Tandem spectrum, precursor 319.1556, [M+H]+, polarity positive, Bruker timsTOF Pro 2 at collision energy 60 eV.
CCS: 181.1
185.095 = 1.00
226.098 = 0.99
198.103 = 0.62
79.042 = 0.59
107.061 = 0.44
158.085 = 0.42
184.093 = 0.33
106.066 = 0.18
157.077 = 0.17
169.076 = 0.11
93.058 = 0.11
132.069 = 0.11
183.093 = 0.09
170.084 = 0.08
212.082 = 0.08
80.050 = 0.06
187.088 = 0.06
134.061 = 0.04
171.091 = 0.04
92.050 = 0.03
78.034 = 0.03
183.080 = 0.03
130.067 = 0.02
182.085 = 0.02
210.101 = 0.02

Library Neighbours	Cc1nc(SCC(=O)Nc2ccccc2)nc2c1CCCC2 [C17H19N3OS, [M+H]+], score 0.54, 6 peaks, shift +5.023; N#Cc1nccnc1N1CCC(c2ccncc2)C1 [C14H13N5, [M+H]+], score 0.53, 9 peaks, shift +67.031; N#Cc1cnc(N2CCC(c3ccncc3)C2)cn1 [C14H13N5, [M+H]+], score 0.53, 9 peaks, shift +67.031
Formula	C19H18N4O
Fragments	226.098 C13H12N3O+; 198.103 C12H12N3+; 107.061 C6H7N2+; 106.066 C7H8N+; 79.042 C5H5N+
Groups	amide; aniline nitrogen; benzene ring; pyridine
Smiles	O=C(CCc1cccnc1)Nc1ccc(Nc2ccncc2)cc1
